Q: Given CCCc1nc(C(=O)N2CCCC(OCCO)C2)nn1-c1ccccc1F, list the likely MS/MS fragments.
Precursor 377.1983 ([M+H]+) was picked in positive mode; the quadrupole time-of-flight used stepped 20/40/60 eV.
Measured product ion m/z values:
strong (>30%): 135.0361 232.0895 [C12H11FN3O+] 377.1992 [C19H26FN4O3+]
medium (5-30%): 83.0305 110.0612 250.0993 315.1626 [C17H20FN4O+]
weak (<5%): 95.0302 [C6H4F+] 123.0363 163.0310 206.1094 [C11H13FN3+]
CCS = 186.8
